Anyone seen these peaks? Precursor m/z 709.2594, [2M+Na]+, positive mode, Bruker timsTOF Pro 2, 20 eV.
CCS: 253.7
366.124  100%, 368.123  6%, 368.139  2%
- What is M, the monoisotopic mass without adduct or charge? 343.1354
- Suggest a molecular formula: C18H21N3O2S
- Formula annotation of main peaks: 366.124 C18H21N3NaO2S+
